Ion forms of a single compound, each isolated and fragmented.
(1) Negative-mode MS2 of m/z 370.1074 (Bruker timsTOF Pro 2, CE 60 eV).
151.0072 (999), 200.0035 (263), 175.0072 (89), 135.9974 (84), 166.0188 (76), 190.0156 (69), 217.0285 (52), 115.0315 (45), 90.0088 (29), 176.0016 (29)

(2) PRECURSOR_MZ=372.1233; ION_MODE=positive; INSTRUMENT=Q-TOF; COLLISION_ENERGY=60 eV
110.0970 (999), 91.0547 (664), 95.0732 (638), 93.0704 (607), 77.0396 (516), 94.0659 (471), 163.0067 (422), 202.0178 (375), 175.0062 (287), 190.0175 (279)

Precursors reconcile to 371.1147 from 370.1074 as [M-H]-, 371.1160 from 372.1233 as [M+H]+.
- Anyone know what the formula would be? C18H18ClN5O2
- What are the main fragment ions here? from the [M-H]- precursor, 217.0285 C10H6ClN4-, 200.0035 C10H3ClN3-, 175.0072 C9H4ClN2-, 135.9974 C7H3ClN-
- Proposed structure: CC1(C)OCC2CC21NC(=O)Nc1ccn(-c2ccc(Cl)cc2C#N)n1
